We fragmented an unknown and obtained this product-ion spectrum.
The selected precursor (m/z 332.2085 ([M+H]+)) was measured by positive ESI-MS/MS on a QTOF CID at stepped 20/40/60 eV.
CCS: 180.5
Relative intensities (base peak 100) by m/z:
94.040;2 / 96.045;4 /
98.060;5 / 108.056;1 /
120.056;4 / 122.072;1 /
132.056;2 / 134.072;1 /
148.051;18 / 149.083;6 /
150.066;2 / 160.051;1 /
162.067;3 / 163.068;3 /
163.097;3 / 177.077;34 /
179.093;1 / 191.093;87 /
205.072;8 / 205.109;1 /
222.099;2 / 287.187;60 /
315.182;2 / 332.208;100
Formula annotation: C17H25N5O2. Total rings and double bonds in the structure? 8. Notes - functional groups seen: amide; tertiary amine; pyrazole; pyrimidine. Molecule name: 2-[(2-cyclohexylethyl)({7-oxo-4H,7H-pyrazolo[1,5-a]pyrimidin-5-yl}methyl)amino]acetamide. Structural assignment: NC(=O)CN(CCC1CCCCC1)Cc1cc(=O)n2nccc2[nH]1.
